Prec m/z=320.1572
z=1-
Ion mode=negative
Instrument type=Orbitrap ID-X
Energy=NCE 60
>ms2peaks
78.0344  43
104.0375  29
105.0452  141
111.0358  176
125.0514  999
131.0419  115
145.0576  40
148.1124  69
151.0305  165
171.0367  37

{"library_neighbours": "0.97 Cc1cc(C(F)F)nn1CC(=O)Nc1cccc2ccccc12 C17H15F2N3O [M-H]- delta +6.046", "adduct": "[M-H]-", "formula": "C17H21F2N3O", "fragments": "148.1124 C10H14N-; 145.0576 C6H7F2N2-; 131.0419 C5H5F2N2-; 125.0514 C6H6FN2-; 111.0358 C5H4FN2-; 105.0452 C6H5N2-; 78.0344 C5H4N-", "groups": "amide; benzene ring; pyrazole", "smiles": "c1cc(NC(=O)Cn2nc(C(F)F)cc2C)ccc1C(C)CC"}
